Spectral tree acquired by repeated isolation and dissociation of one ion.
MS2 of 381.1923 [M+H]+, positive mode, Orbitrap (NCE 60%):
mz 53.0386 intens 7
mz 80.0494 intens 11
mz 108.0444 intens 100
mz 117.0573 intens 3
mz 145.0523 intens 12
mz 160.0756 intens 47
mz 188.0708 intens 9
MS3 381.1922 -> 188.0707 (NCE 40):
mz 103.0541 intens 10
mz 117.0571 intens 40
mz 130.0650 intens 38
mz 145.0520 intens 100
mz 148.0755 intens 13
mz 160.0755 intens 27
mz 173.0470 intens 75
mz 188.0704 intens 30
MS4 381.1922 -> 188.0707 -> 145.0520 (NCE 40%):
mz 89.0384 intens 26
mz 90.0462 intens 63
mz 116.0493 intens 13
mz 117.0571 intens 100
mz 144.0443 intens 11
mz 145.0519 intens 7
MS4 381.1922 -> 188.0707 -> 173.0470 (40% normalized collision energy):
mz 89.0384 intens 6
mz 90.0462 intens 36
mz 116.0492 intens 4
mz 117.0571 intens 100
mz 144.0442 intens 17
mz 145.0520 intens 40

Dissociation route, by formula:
C21H25N4O3+ -(C10H15N3O)-> C11H10NO2+ -(C2H3O)-> C9H7NO+
C21H25N4O3+ -(C10H15N3O)-> C11H10NO2+ -(CH3)-> C10H7NO2+
Question: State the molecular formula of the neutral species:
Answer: C21H24N4O3
Question: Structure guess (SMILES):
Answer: COc1ccc2[nH]cc(CC(=O)N3CCN(C(=O)c4cccn4C)CC3)c2c1
